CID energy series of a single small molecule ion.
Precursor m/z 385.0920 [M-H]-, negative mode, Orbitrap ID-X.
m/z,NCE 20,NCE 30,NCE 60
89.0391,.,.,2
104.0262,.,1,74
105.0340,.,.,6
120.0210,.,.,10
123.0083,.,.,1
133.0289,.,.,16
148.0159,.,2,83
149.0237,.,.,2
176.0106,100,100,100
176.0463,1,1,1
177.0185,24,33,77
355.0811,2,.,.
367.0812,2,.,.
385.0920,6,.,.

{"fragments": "177.0185 C9H5O4-, 176.0106 C9H4O4-, 148.0159 C8H4O3-, 133.0289 C8H5O2-, 120.0210 C7H4O2-, 104.0262 C7H4O-", "formula": "C20H18O8", "class": "Coumarinolignans", "smiles": "COc1cc(C2Oc3cc4oc(=O)ccc4cc3OC2CO)cc(OC)c1O", "name": "Moluccanin", "reported_from": "Aleurites moluccanus"}
